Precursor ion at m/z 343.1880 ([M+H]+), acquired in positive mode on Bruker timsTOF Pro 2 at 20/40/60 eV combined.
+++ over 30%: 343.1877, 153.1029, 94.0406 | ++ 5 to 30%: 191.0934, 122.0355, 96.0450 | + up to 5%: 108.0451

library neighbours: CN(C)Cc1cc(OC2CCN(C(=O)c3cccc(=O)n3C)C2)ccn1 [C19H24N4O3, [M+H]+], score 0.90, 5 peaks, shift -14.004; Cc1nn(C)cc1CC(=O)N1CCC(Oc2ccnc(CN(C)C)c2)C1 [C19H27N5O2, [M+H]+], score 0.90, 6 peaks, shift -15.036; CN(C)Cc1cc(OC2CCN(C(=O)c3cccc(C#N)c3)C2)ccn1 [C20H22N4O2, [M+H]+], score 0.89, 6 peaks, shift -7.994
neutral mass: 342.1804
candidate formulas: C17H22N6O2 (+0.9 ppm), C16H32ClFO2S (+3.4 ppm), C10H27FN8S2 (+6.8 ppm); 45 CHNOPSFCl formulas within 10 ppm
formula: C17H22N6O2
fragments: 191.0934 C9H11N4O+; 153.1029 C8H13N2O+; 94.0406 C4H4N3+
smiles: CN(C)Cc1cc(OC2CCN(C(=O)c3nccnc3N)C2)ccn1
